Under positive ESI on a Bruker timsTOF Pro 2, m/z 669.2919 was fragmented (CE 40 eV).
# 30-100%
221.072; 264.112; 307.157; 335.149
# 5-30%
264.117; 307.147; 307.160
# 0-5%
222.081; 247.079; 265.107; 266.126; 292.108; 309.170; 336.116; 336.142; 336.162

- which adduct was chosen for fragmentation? [2M+H]+
- Monoisotopic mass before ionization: 334.1430
- Candidate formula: C19H18N4O2
- Assign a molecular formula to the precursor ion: C38H37N8O4+
- What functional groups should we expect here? amide; lactam; aniline nitrogen; nitrile; benzene ring; piperazine
- SMILES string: CC1C(=O)NCCN1C(=O)c1cccc(Nc2ccc(C#N)cc2)c1
